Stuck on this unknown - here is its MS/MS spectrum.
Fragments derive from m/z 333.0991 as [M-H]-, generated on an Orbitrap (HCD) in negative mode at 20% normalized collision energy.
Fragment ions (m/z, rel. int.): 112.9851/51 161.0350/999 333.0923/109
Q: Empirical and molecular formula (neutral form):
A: C18H14N4O3
Q: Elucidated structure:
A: CC(NC(=O)Nc1ccc2c(c1)C(=O)NC2=O)c1ccc(C#N)cc1
